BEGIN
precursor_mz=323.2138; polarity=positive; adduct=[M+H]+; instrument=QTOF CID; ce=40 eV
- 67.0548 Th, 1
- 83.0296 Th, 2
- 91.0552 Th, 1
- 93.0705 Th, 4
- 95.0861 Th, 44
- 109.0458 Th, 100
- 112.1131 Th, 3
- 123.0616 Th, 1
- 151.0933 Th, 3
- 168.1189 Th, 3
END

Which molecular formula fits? C18H27FN2O2. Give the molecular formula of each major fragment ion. 112.1131 C7H14N+, 109.0458 C7H6F+, 95.0861 C7H11+. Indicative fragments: 109.0458 = fluorobenzyl. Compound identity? 3-[4-(3-fluorophenyl)butan-2-yl]-1-[(1s,4s)-4-(hydroxymethyl)cyclohexyl]urea. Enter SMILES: N(C(=O)NC(C)CCc1cccc(F)c1)C1CCC(CO)CC1.
